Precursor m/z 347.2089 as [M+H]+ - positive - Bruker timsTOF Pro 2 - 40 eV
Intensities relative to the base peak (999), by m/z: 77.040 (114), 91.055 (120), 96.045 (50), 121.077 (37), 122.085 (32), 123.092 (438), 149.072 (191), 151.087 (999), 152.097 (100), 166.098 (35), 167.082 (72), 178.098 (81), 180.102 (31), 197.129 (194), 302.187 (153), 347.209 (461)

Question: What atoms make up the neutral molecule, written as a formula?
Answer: C18H26N4O3
Question: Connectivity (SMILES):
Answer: CCc1cc(C(=O)N2CCC(C3CCC(C(N)=O)O3)CC2)c(C)nn1
